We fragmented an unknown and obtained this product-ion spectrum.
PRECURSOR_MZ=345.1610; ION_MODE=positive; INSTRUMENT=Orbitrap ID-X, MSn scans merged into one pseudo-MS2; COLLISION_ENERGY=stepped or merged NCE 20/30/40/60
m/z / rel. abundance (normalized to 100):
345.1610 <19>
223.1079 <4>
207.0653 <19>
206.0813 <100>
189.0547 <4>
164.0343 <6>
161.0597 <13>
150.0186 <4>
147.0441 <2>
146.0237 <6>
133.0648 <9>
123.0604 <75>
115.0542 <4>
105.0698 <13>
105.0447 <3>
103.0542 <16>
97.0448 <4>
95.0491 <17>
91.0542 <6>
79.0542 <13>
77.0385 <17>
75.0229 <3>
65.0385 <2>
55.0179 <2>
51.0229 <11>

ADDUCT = [M+H]+
FORMULA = C19H21FN2O3
GROUPS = amide; lactam; benzene ring; furan; aryl fluoride
SMILES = Cc1ccc(CNC(=O)c2coc3c2C(=O)NCC(C)(C)C3)cc1F
